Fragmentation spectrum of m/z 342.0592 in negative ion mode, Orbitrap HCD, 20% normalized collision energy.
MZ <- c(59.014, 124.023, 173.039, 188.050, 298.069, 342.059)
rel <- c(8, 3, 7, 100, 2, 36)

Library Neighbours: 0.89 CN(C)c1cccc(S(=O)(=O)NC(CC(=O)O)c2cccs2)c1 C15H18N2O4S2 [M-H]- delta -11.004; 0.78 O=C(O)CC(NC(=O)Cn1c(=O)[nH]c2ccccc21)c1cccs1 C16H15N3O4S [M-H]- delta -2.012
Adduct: [M-H]-
Candidate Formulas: C21H13NO2S (-0.7 ppm), C13H17N3O4S2 (+1.2 ppm), C11H19FNO6PS (+2.9 ppm), C12H13N3O9 (+3.8 ppm), C9H16F2N5O3PS (-4.3 ppm); 46 CHNOPSFCl formulas within 5 ppm
Formula: C13H17N3O4S2
Fragments: 188.050 C6H10N3O2S-; 173.039 C6H9N2O2S-; 59.014 C2H3O2-
Smiles: C(=O)(O)CC(NS(=O)(=O)c1cn(CC)c(C)n1)c1ccsc1
